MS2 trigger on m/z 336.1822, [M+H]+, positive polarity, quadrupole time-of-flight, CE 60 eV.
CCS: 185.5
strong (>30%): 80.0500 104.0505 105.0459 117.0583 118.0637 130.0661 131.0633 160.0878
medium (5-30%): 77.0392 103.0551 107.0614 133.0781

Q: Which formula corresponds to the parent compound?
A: C19H21N5O
Q: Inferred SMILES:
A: Cc1cc(C)c(C#N)c(NCC2CC(=O)N(C)C2c2ccncc2)n1
